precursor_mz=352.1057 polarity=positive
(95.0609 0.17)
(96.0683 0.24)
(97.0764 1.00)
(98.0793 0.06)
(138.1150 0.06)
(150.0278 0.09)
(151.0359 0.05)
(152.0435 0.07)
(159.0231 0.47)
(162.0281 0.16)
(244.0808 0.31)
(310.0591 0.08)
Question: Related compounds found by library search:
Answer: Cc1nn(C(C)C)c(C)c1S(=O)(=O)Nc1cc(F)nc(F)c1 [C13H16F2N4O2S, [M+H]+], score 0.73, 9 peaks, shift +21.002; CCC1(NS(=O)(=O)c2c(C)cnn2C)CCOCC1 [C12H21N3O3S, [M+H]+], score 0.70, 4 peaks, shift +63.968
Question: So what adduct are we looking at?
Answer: [M+H]+
Question: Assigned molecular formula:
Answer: C12H16F3N5O2S
Question: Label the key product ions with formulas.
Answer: 310.0591 C9H11F3N5O2S+, 159.0231 C5H7N2O2S+, 152.0435 C4H5F3N3+, 150.0278 C4H3F3N3+, 97.0764 C5H9N2+, 95.0609 C5H7N2+
Question: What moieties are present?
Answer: sulfonamide; pyrazole; trifluoromethyl
Question: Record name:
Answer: 3,5-dimethyl-1-(propan-2-yl)-N-[3-(trifluoromethyl)-1H-pyrazol-5-yl]-1H-pyrazole-4-sulfonamide
Question: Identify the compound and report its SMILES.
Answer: Cc1nn(C(C)C)c(C)c1S(=O)(=O)Nc1cc(C(F)(F)F)n[nH]1
Question: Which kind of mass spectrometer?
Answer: Bruker timsTOF Pro 2
Question: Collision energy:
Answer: 40 eV
Question: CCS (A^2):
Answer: 176.2
